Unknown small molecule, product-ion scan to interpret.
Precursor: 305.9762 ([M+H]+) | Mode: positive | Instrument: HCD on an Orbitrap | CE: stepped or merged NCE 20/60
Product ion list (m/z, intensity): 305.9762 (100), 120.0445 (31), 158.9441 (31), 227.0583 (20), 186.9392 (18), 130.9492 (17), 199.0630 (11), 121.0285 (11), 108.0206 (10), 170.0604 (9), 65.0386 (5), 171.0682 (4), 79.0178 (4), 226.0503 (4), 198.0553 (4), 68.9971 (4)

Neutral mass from [M+H]+: 305.9762 - 1.0073 = 304.9689 Da.
Elemental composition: C13H8BrNO3, +0.6 ppm, RDBE 10.
What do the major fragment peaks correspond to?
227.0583 C13H9NO3+, loss of a bromine radical (Br)
226.0503 C13H8NO3+, loss of hydrogen bromide (BrH)
199.0630 C12H9NO2+, loss of CBrO
198.0553 C12H8NO2+, loss of CHBrO
65.0386 C5H5+, loss of C8H4BrNO3
Structural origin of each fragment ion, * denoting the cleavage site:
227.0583 *c1cc(O)cc2nc(-c3ccc(O)cc3)oc12
226.0503 *c1cc(O)cc2nc(-c3ccc(O)cc3)oc12
The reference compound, Oc1ccc(-c2nc3cc(O)cc(Br)c3o2)cc1, has the formula C13H8BrNO3.
